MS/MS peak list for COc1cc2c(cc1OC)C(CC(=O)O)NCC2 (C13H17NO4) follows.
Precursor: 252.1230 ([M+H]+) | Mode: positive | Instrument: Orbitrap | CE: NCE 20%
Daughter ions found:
big peaks (> 30 %): 192.1017 [C11H14NO2+]. mid-size peaks (5–30 %): 252.1229 [C13H18NO4+] 165.0909 [C10H13O2+] 189.0908 [C12H13O2+] 191.1064 [C12H15O2+] 234.1124 [C13H16NO3+] 235.0965 [C13H15O4+]. small peaks (≤ 5 %): 217.0859 [C13H13O3+].
